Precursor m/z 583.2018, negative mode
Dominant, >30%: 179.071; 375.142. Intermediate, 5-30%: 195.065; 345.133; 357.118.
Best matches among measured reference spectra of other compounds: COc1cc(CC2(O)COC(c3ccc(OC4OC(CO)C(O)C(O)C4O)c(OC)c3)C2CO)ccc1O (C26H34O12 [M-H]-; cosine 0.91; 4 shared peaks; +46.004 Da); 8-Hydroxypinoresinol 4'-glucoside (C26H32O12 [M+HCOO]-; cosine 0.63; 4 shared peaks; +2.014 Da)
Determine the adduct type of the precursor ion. [M+HCOO]-
Monoisotopic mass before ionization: 538.2050
Assigned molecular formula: C26H34O12
Which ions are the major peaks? 375.142 C20H23O7-, 357.118 C16H21O9-, 345.133 C19H21O6-, 195.065 C10H11O4-, 179.071 C10H11O3-
Instrument: Orbitrap ID-X
Energy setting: 20% (normalized)
